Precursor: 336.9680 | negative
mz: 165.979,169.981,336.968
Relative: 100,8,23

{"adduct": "[M-H]-", "neutral_mass": "337.9751", "formula": "C14H8ClFN2OS2", "rdbe": "11", "smiles": "c1ccc(-c2ncc(C(=O)Nc3ccc(F)cc3Cl)s2)s1", "name": "N-(2-chloro-4-fluorophenyl)-2-(thiophen-2-yl)-1,3-thiazole-5-carboxamide", "instrument": "Bruker timsTOF Pro 2", "collision_energy": "stepped 20/40/60 eV", "ccs": "171.6"}
